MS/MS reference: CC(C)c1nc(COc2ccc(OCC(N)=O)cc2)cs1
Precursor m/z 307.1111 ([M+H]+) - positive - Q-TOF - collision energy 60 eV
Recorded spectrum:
dominant: m/z 70.996, 126.038 [C6H8NS+], 140.054 [C7H10NS+]
intermediate: m/z 98.006 [C4H4NS+], 108.081 [C7H10N+], 141.061 [C7H11NS+], 147.044 [C9H7O2+]
minor: m/z 70.066, 82.066, 91.055 [C7H7+], 107.074 [C7H9N+], 166.068, 188.053 [C11H10NS+]
